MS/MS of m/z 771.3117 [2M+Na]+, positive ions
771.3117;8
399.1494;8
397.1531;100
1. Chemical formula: C18H23ClN6O
2. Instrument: Bruker timsTOF Pro 2
3. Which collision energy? 20 eV
4. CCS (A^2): 261.6
